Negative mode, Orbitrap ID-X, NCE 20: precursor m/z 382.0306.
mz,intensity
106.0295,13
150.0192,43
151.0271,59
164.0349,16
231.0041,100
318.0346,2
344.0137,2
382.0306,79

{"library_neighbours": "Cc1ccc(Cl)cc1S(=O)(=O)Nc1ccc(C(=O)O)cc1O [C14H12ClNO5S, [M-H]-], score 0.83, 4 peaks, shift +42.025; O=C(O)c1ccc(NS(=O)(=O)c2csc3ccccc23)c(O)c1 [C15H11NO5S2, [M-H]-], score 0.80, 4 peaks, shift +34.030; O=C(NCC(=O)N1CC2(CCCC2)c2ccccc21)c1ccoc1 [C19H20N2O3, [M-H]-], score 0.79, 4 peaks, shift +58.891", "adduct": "[M-H]-", "formula": "C15H8F7NO3", "fragments": "231.0041 C8H2F7-, 164.0349 C8H6NO3-, 151.0271 C7H5NO3-, 150.0192 C7H4NO3-, 106.0295 C6H4NO-", "name": "Nelonemdaz", "smiles": "O=C(O)c1cc(NCc2c(F)c(F)c(C(F)(F)F)c(F)c2F)ccc1O"}
